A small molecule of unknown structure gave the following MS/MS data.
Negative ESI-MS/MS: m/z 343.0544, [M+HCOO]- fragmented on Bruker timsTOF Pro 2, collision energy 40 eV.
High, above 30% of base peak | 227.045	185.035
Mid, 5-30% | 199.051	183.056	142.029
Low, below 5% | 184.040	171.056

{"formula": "C13H9F3N2O3", "smiles": "O=c1c2oc3ccccc3c2ncn1CC(O)C(F)(F)F"}
